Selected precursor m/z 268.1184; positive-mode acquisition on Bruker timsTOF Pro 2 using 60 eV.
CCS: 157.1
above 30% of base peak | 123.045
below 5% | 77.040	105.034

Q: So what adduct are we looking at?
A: [M+H]+
Q: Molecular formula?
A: C13H17NO5
Q: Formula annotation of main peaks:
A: 123.045 C7H7O2+; 77.040 C6H5+
Q: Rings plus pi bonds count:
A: 6
Q: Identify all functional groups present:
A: carboxylic acid; amide; morpholine; furan
Q: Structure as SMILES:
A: Cc1cc(C)c(C(=O)N2CCOC(CC(=O)O)C2)o1
